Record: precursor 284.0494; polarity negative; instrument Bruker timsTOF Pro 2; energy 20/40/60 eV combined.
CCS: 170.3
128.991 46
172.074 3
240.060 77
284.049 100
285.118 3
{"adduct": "[M-H]-", "formula": "C13H13ClFNO3", "fragments": "240.060 C12H12ClFNO-, 128.991 C6H3ClF-", "smiles": "O=C(O)C1CCCN(C(=O)c2cccc(F)c2Cl)C1", "name": "1-(2-chloro-3-fluorobenzoyl)piperidine-3-carboxylic acid"}
